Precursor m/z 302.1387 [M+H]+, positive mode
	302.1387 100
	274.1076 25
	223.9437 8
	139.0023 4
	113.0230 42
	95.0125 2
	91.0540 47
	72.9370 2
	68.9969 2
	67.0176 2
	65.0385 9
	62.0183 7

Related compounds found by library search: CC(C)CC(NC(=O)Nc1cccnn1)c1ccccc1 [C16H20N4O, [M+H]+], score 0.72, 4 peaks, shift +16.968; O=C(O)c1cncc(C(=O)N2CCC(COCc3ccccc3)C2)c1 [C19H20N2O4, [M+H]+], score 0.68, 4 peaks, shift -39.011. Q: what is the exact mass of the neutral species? 301.1314. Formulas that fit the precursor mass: C17H19NO4 (+0.1 ppm), C10H19N7O2S (-2.2 ppm), C12H22F3NO2S (-3.0 ppm), C18H15N5 (-4.4 ppm); 16 CHNOPSFCl formulas within 5 ppm. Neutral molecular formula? C17H19NO4. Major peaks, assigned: 274.1076 C15H16NO4+; 139.0023 C6H3O4+; 113.0230 C5H5O3+; 91.0540 C7H7+. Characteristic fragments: 91.0540 = benzyl/tropylium. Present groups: amide, benzene ring. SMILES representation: CCOc1coc(C(=O)NCCCc2ccccc2)cc1=O. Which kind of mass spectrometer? Orbitrap ID-X, MSn scans merged into one pseudo-MS2. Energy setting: merged NCE 15/20/40/45/60.
